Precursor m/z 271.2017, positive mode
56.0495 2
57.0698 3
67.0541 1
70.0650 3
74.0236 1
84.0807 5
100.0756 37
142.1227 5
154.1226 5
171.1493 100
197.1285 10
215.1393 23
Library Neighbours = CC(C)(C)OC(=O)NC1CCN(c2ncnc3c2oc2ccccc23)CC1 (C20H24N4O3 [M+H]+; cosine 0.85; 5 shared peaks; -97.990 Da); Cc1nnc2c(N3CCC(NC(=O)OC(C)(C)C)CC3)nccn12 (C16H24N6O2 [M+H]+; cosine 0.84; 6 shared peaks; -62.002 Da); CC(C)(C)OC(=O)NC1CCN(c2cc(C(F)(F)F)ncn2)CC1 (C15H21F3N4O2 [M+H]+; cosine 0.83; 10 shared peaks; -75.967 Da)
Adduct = [M+H]+
Candidate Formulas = C14H26N2O3 (+0.3 ppm)
Formula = C14H26N2O3
Precursor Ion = C14H27N2O3+
Rdbe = 3
Smiles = CC(C)(C)OC(=O)N1CC(CCN2CCOCC2)C1
Instrument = Orbitrap ID-X
Collision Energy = NCE 60
